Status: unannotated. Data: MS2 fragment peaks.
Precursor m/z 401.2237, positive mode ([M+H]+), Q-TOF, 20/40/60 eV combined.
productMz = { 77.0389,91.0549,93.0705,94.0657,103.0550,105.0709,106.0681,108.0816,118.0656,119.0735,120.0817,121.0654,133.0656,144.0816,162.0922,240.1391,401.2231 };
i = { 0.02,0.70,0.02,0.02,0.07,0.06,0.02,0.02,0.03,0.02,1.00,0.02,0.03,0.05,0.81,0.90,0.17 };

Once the [M+H]+ adduct is accounted for, M = 401.2237 - 1.0073 = 400.2164 Da.
Filtering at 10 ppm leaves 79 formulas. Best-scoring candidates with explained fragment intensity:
C23H29FN2O3 +0.5 ppm, 100%
C26H28N2O2 +3.4 ppm, 100%
C16H26F2N8O2 +4.4 ppm, 100%
C18H32N4O4S +5.0 ppm, 100%
C23H32N2O2S -5.1 ppm, 100%
Tie-break: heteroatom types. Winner C26H28N2O2 (+3.4 ppm, RDBE 14); runner-up C23H29FN2O3 needs more element kinds.
Working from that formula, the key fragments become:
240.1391 C16H18NO+, loss of C10H11NO
162.0922 C10H12NO+, loss of C16H17NO
144.0816 C10H10N+, loss of C16H19NO2
120.0817 C8H10N+, loss of C18H19NO2
105.0709 C8H9+, loss of C18H20N2O2
103.0550 C8H7+, loss of C18H22N2O2
91.0549 C7H7+, loss of C19H22N2O2; benzyl/tropylium
Product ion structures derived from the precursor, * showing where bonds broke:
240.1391 *N(Cc1ccccc1)C(=O)CCc1ccccc1
162.0922 *C(C)c1cccc(NC(C)=O)c1
120.0817 *Nc1cccc(C(*)C)c1
105.0709 *CCc1ccccc1
What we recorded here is N-benzyl-N-[1-(3-acetamidophenyl)ethyl]-3-phenylpropanamide, with formula C26H28N2O2 and SMILES c1(NC(C)=O)cccc(C(C)N(Cc2ccccc2)C(=O)CCc2ccccc2)c1.
